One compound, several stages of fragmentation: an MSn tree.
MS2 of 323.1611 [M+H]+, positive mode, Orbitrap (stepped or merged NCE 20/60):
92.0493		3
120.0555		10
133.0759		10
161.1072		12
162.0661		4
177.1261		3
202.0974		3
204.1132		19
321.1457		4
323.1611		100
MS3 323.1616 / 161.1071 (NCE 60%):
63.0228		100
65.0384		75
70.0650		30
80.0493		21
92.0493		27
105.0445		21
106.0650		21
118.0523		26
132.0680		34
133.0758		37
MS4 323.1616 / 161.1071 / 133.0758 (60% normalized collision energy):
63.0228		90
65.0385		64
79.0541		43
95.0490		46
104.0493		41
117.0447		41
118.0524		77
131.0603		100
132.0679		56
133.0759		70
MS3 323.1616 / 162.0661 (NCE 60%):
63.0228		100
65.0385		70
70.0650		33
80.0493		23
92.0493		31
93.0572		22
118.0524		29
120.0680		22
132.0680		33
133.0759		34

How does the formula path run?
C17H19N6O+, minus C7H6N4O gives C10H13N2+, minus C2H4 gives C8H9N2+
C17H19N6O+, minus C9H11N3 gives C8H8N3O+
Q: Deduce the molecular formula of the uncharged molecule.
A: C17H18N6O
Q: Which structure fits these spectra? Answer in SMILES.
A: O=C(NCc1ccnc(N2CCCC2)c1)c1ccc2nccn2n1
